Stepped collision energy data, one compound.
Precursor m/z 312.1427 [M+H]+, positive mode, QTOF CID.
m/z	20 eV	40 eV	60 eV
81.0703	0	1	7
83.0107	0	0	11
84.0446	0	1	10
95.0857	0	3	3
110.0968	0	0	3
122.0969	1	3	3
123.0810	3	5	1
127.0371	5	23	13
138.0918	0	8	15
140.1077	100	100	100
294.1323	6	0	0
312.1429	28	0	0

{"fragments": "140.1077 C8H14NO+, 138.0918 C8H12NO+, 127.0371 C4H6F3O+, 84.0446 C4H6NO+, 83.0107 C2H2F3+", "formula": "C13H20F3NO4", "smiles": "CC(OCC(F)(F)F)C(=O)N1CCCCC1CCC(=O)O"}
